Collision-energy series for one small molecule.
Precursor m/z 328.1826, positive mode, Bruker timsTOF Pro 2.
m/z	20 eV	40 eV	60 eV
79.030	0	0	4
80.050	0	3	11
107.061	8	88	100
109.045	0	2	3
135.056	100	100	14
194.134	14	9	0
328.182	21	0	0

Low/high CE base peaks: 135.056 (C7H7N2O+) / 107.061 (C6H7N2+).
- Name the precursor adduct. [M+H]+
- Interpreted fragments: 194.134 C12H17FN+; 135.056 C7H7N2O+; 107.061 C6H7N2+; 80.050 C5H6N+
- State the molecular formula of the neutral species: C19H22FN3O
- Suggested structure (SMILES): O=C(CCc1ccncn1)N1CCCC(c2ccc(F)cc2)CC1
